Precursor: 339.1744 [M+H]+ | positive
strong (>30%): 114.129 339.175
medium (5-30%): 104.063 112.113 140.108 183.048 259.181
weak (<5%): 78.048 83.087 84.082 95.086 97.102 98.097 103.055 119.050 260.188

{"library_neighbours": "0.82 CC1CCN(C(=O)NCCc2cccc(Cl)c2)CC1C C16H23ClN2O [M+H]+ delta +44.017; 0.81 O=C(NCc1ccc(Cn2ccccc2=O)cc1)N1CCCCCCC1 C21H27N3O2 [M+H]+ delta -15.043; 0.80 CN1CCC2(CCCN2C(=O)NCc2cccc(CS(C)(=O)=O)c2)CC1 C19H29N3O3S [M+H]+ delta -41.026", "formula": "C17H26N2O3S", "smiles": "CC1CCCN(C(=O)NCc2cccc(CS(C)(=O)=O)c2)CC1", "instrument": "Bruker timsTOF Pro 2", "collision_energy": "20/40/60 eV combined", "ccs": "172.2"}
